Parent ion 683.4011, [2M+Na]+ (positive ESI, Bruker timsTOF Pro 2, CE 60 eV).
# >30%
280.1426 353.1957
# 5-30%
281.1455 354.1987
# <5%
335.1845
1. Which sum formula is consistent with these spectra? C18H26N4O2
2. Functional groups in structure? amide, alcohol, tertiary amine, benzene ring, piperidine, pyrazole
3. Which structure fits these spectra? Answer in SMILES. CCn1nc(CN2CCCC(O)(CC(=O)NC)C2)c2ccccc21
4. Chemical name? 2-{1-[(1-ethyl-1H-indazol-3-yl)methyl]-3-hydroxypiperidin-3-yl}-N-methylacetamide
